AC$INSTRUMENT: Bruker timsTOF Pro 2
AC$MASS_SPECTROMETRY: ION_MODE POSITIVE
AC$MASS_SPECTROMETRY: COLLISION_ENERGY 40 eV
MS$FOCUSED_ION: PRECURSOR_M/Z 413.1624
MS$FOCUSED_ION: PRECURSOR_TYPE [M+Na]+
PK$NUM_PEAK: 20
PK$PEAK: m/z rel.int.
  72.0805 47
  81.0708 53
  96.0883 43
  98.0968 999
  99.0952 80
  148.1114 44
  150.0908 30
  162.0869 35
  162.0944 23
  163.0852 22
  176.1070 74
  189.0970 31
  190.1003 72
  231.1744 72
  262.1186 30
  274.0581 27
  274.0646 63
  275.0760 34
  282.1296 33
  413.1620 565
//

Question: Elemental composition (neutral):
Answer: C19H26N4O3S
Question: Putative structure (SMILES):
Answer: CC(=O)NC1(c2noc(-c3sc(C4CCCOC4)nc3C)n2)CCCCC1
